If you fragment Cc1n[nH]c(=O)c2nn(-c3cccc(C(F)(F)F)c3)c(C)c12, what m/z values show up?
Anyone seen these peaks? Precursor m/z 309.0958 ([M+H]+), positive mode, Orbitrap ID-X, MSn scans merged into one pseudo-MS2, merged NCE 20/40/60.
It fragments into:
# 30-100%
309.0957 186.0524 145.0258
# 5-30%
253.0582
# 0-5%
278.0537 173.0321 123.0352 75.0228
